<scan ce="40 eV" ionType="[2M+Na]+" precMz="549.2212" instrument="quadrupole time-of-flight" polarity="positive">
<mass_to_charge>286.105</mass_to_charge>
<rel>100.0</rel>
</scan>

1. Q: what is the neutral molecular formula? C14H17NO4
2. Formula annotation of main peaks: 286.105 C14H17NNaO4+
3. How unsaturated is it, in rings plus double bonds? 7
